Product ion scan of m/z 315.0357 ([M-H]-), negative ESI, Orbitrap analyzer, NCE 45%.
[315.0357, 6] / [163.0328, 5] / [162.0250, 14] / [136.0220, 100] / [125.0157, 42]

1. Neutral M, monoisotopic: 316.0437
2. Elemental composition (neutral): C16H13ClN2OS
3. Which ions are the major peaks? 163.0328 C8H7N2S-, 162.0250 C8H6N2S-, 136.0220 C7H6NS-, 125.0157 C7H6Cl-
4. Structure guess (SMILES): N#Cc1c(NC(=O)Cc2ccc(Cl)cc2)sc2c1CCC2
